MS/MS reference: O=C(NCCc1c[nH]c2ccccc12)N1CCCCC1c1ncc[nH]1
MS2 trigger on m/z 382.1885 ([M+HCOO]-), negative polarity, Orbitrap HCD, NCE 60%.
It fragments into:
#Peak m/z  Intensity  ion
41.9981  15  CNO-
44.9977  3
61.9878  3
67.0296  8  C3H3N2-
148.0873  4  C8H10N3-
150.1029  100
